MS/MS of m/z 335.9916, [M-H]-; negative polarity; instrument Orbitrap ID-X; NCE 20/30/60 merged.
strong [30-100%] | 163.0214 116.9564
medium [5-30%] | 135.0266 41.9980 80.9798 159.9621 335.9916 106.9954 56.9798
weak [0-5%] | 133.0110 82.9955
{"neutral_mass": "336.9998", "precursor_ion": "C15H11ClNO2S2-", "diagnostic_ions": "41.9980 = cyanate", "formula": "C15H12ClNO2S2", "smiles": "O=C(NCC(c1ccco1)c1cccs1)c1ccc(Cl)s1"}
